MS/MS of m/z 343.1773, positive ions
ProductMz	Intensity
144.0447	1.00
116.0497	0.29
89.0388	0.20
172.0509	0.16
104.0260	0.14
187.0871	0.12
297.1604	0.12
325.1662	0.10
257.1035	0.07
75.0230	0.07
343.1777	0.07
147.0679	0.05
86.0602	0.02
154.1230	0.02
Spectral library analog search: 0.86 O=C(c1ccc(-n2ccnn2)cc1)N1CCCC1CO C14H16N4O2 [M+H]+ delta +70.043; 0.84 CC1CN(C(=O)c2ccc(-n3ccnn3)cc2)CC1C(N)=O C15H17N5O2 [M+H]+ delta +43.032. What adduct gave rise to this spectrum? [M+H]+. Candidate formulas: C18H22N4O3 (+2.4 ppm), C14H27FO8 (+3.0 ppm), C16H32Cl2O3 (-8.3 ppm); 46 CHNOPSFCl formulas within 10 ppm. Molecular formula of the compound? C18H22N4O3. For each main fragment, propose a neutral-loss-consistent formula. 325.1662 C18H21N4O2+; 172.0509 C9H6N3O+; 144.0447 C9H6NO+; 116.0497 C8H6N+; 89.0388 C7H5+. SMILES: O=C(c1ccc(-n2ccnn2)cc1)N1CCOCC1C1CCCC1O. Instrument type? Bruker timsTOF Pro 2. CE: stepped 20/40/60 eV. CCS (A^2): 184.1.
